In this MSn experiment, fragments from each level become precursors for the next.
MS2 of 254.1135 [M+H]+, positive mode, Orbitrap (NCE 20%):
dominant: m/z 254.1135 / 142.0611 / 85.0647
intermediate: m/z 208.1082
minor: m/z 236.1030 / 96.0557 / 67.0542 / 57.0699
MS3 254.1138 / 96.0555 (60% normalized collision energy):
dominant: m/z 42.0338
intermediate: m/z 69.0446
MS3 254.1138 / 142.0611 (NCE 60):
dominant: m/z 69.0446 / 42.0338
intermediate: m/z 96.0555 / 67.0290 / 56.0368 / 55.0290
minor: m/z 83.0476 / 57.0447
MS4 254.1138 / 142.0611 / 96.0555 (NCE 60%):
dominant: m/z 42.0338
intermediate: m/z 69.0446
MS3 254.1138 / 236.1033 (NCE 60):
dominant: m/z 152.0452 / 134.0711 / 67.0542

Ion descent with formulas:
C11H16N3O4+, minus C7H10O4 gives C4H6N3+
C11H16N3O4+, minus C6H8O2 gives C5H8N3O2+, minus CH2O2 gives C4H6N3+
C11H16N3O4+, minus H2O gives C11H14N3O3+
Which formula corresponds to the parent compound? C11H15N3O4. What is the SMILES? O=C(O)Cn1cc(NC(=O)C2CCCCO2)cn1.
